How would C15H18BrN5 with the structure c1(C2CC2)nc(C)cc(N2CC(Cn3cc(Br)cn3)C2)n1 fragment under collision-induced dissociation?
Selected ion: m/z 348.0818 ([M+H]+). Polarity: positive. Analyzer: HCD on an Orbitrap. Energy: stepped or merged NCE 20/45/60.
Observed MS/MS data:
54.034:5 [C3H4N+]  68.049:3 [C4H6N+]  93.057:3 [C6H7N+]  94.065:2  119.060:6 [C7H7N2+]  120.068:3 [C7H8N2+]  133.076:15 [C8H9N2+]  135.092:2 [C8H11N2+]
147.079:2 [C8H9N3+]  150.102:22 [C8H12N3+]  158.955:22 [C4H4BrN2+]  162.102:60 [C9H12N3+]  190.134:3 [C11H16N3+]  198.986:28 [C7H8BrN2+]  202.134:13 [C12H16N3+]  348.081:100 [C15H19BrN5+]
